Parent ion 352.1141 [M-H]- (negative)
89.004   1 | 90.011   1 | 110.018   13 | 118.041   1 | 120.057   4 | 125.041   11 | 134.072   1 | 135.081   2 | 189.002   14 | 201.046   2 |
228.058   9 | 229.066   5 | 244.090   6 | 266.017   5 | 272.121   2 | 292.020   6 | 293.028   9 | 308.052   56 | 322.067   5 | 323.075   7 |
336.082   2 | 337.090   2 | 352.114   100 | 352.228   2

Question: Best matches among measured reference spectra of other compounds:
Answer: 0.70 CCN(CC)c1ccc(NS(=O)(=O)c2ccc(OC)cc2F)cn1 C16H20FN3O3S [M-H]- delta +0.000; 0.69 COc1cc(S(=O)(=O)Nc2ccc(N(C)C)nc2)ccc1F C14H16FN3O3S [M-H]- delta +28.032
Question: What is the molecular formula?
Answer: C16H20FN3O3S
Question: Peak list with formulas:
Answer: 323.075 C14H14FN3O3S-, 308.052 C13H11FN3O3S-, 293.028 C12H8FN3O3S-, 189.002 C7H6FO3S-, 125.041 C7H6FO-
Question: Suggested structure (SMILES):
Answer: CCN(CC)c1ccc(NS(=O)(=O)c2ccc(F)c(OC)c2)cn1
Question: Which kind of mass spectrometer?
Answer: Bruker timsTOF Pro 2
Question: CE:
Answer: stepped 20/40/60 eV
Question: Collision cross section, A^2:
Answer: 183.9
